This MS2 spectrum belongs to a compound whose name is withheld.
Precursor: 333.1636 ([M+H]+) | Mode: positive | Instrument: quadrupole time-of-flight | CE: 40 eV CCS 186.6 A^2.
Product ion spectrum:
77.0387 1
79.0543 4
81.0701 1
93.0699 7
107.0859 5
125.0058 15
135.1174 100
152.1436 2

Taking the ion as [M+H]+, the neutral mass is 333.1636 - 1.0073 = 332.1563 Da.
Formula: C18H24N2O2S, +1.4 ppm, RDBE 8 (one of 51 candidates at 10 ppm).
Product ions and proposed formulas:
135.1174 C10H15+, loss of C8H10N2O2S
125.0058 C6H5OS+, loss of C12H20N2O
107.0859 C8H11+, loss of C10H14N2O2S
93.0699 C7H9+, loss of C11H16N2O2S
79.0543 C6H7+, loss of C12H18N2O2S
Our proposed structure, Cc1ccc(C(=O)NCC(=O)NC23CC4CC(CC(C4)C2)C3)s1, matches the formula C18H24N2O2S.
